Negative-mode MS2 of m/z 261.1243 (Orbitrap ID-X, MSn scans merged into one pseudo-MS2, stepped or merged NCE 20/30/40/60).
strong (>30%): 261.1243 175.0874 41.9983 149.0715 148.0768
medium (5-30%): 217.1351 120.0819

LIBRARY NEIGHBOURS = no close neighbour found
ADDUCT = [M-H]-
FORMULA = C14H18N2O3
FRAGMENTS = 217.1351 C13H17N2O-; 175.0874 C10H11N2O-; 149.0715 C8H9N2O-; 148.0768 C9H10NO-; 41.9983 CNO-
SMILES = Cc1cc(C)nc(C(=O)NC2CC(CC(=O)O)C2)c1
